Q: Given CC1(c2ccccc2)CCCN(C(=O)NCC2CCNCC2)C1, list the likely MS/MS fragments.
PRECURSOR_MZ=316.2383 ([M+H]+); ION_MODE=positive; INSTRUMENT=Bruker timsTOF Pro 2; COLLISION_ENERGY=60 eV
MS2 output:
141.103(15.7)
117.070(21.8)
115.055(7.3)
105.070(20.6)
98.097(26.0)
91.054(100.0)
84.081(10.8)
